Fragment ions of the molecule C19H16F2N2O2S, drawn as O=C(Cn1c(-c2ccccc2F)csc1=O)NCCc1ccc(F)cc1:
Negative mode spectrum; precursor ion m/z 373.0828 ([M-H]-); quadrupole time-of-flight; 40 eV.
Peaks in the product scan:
160.023:100 133.012:93 188.018:65 231.023:18 161.004:2 208.025:2
